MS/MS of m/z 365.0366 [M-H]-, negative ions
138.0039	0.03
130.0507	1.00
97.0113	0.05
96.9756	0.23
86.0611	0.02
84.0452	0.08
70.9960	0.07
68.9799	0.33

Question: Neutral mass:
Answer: 366.0441
Question: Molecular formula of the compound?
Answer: C16H15ClN2O4S
Question: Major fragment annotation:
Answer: 130.0507 C5H8NO3-, 84.0452 C4H6NO-, 68.9799 C3HS-
Question: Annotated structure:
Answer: C(=O)(Cc1csc(-c2ccc(Cl)cc2)n1)N1CCOCC1C(=O)O
Question: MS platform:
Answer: Bruker timsTOF Pro 2
Question: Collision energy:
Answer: 60 eV
Question: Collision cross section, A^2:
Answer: 256.9
